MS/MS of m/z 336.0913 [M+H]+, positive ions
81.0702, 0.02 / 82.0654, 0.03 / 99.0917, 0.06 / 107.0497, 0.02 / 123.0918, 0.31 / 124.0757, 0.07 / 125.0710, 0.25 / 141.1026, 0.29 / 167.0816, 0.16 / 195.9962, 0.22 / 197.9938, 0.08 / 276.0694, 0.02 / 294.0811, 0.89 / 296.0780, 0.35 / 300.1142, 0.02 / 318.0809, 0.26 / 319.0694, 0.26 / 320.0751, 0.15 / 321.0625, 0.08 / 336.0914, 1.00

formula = C16H15ClFN3O2
fragments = 294.0811 C14H14ClFN3O+, 141.1026 C7H13N2O+, 123.0918 C7H11N2+
smiles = O=C1CC2CCC(CN1)N2C(=O)c1[nH]c2ccc(F)cc2c1Cl
instrument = Bruker timsTOF Pro 2
collision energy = 20 eV
ccs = 172.1
